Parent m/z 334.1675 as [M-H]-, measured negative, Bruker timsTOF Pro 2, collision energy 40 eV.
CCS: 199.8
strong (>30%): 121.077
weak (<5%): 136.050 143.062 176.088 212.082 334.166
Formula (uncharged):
C19H21N5O
Key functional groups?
amide, benzene ring, pyrazole
Elucidated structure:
CCc1nnc(C)cc1C(=O)Nc1c(C)nn(-c2ccccc2)c1C
